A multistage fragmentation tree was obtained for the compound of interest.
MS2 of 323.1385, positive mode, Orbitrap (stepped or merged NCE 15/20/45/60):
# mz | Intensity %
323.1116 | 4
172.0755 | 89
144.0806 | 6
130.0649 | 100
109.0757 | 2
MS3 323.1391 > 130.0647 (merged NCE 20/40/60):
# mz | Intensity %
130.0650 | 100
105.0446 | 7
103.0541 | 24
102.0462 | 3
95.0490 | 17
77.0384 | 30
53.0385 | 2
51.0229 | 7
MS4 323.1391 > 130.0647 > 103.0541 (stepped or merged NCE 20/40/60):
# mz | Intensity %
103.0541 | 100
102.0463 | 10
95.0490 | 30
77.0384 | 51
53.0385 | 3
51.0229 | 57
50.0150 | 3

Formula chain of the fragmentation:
C19H19N2O3+ -(C10H11NO3)-> C9H8N+ -(CHN)-> C8H7+
1. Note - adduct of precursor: [M+H]+
2. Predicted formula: C19H18N2O3
3. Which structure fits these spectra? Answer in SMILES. c1ccc2[nH]ccc2c1CCC(=O)Nc1cccc(C(=O)OC)c1
4. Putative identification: METHYL 3-[3-(1H-INDOL-4-YL)PROPANAMIDO]BENZOATE
